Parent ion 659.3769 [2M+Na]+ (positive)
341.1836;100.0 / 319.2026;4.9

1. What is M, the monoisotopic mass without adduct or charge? 318.1943
2. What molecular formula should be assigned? C18H26N2O3
3. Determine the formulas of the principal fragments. 341.1836 C18H26N2NaO3+
4. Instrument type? Bruker timsTOF Pro 2
5. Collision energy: 20 eV
6. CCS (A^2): 250.5
